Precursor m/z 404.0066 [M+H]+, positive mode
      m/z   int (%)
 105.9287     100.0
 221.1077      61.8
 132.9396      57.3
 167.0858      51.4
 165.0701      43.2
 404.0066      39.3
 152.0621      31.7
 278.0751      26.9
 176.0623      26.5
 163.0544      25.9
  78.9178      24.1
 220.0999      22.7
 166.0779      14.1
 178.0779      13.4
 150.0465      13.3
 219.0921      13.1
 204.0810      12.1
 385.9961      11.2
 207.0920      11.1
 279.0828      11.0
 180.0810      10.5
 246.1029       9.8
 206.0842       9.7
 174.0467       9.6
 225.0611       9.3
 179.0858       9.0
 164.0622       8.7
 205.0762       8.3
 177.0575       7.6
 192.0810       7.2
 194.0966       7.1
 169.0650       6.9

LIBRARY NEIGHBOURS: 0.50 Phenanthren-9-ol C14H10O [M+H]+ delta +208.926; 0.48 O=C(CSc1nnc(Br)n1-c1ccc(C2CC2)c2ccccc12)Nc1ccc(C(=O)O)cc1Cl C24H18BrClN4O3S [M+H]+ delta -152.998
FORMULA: C17H14BrN3O2S
CLASS: Triazoles
SMILES: O=C(O)CSc1nnc(Br)n1-c1ccc(C2CC2)c2ccccc12
NAME: Lesinurad
INSTRUMENT: Orbitrap ID-X, MSn scans merged into one pseudo-MS2
COLLISION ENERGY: NCE 20/40/45/60 merged
